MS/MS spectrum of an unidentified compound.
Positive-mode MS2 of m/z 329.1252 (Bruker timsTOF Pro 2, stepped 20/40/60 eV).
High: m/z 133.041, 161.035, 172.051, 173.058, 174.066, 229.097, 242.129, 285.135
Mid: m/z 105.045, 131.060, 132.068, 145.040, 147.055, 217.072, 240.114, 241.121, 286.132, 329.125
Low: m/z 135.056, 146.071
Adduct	[M+H-NH3]+
Formula	C16H19N5O4
Rdbe	10
Groups	amide, benzene ring, imidazole
Smiles	NC(=O)C(NC(=O)c1ccc2c(c1)[nH]c(=O)n2C1CCCC1)C(N)=O
Name	2-[(1-cyclopentyl-2-oxo-2,3-dihydro-1H-1,3-benzodiazol-5-yl)formamido]propanediamide
